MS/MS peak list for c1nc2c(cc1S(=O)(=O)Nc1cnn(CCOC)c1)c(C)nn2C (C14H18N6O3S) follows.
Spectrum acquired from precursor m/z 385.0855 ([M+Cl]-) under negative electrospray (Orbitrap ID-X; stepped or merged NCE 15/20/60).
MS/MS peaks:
strong (>30%): 146.0724 [C8H8N3-] 210.0344 [C8H8N3O2S-] 349.1088 [C14H17N6O3S-]
weak (<5%): 63.9622 [O2S-] 190.0623
